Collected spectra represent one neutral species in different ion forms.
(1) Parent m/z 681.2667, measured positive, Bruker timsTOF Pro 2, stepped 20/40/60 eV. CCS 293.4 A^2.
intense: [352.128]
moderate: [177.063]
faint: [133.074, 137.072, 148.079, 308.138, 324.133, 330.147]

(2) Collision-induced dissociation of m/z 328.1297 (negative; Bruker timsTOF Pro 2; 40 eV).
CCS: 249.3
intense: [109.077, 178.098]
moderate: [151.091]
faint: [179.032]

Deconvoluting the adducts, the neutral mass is 329.1387 from 681.2667 as [2M+Na]+; 329.1370 from 328.1297 as [M-H]-.
Give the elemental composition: C17H19N3O4
Write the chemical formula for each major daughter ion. from the [2M+Na]+ precursor, 352.128 C17H19N3NaO4+; 308.138 C16H19N3NaO2+; 137.072 C7H9N2O+
State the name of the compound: 4-(1,3,5-trimethyl-1H-pyrazole-4-carbonyl)-2,3,4,5-tetrahydro-1,4-benzoxazepine-5-carboxylic acid
Structural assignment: Cc1nn(C)c(C)c1C(=O)N1CCOc2ccccc2C1C(=O)O
